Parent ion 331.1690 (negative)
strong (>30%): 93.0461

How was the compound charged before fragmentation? [M-H]-. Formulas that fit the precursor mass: C8H23ClF2N10 (-0.3 ppm), C16H21FN6O (+0.6 ppm), C12H26F2N2O6 (+1.2 ppm), C17H29ClO4 (+2.5 ppm), C23H24O2 (-4.1 ppm); 34 CHNOPSFCl formulas within 10 ppm. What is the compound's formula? C16H21FN6O. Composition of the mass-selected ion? C16H20FN6O-. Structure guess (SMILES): Cn1cc(CN2CC(F)CC2CNC(=O)Nc2ccncc2)cn1. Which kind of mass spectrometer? Bruker timsTOF Pro 2. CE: 60 eV. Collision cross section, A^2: 176.8.
